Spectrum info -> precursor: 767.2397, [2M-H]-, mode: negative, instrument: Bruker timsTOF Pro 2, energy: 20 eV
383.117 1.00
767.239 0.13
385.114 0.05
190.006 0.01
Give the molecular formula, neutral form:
C21H21ClN2O3
Annotate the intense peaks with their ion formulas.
383.117 C21H20ClN2O3-
Propose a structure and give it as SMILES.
CC(CN(Cc1ccccc1)C(=O)Cc1c[nH]c2cc(Cl)ccc12)C(=O)O
